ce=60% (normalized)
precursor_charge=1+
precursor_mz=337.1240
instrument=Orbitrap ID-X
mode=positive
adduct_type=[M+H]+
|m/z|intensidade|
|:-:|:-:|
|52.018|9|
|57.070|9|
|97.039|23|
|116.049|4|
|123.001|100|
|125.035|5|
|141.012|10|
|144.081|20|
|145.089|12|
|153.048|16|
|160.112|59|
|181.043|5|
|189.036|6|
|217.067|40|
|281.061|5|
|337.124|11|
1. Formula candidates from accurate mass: C17H16N6S (+3.0 ppm), C13H24N2O4S2 (-3.1 ppm), C9H20N8O2S2 (+4.9 ppm); 38 CHNOPSFCl formulas within 5 ppm
2. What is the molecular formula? C17H16N6S
3. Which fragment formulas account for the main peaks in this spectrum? 281.061 C13H9N6S+, 57.070 C4H9+
4. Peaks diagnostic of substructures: 57.070 = butyl cation
5. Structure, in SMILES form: CC(C)(C)c1ccc(-c2nnc3sc(-c4cnccn4)nn23)cc1
